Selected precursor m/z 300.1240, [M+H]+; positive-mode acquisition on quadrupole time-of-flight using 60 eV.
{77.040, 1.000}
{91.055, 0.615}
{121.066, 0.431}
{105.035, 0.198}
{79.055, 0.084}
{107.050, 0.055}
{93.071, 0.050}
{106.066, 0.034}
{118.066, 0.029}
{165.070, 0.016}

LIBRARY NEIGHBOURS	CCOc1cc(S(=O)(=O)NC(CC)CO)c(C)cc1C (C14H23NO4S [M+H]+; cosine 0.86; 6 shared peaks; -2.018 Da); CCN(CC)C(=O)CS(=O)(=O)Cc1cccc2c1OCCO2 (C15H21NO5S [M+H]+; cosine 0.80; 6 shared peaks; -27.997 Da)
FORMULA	C17H17NO4
FRAGMENTS	121.066 C8H9O+, 107.050 C7H7O+, 106.066 C7H8N+, 105.035 C7H5O+, 93.071 C7H9+, 91.055 C7H7+, 79.055 C6H7+, 77.040 C6H5+
DIAGNOSTIC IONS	91.055 = benzyl/tropylium, 77.040 = phenyl
SMILES	COC(=O)C(NC(=O)COc1ccccc1)c1ccccc1
NAME	methyl 2-(2-phenoxyacetamido)-2-phenylacetate
